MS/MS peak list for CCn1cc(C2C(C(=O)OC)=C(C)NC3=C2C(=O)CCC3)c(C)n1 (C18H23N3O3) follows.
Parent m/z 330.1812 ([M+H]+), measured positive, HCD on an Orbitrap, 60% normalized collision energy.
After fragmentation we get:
- major: 160.0756; 188.0706; 220.0969
- moderate: 83.0602; 111.0916
- minor: 81.0699
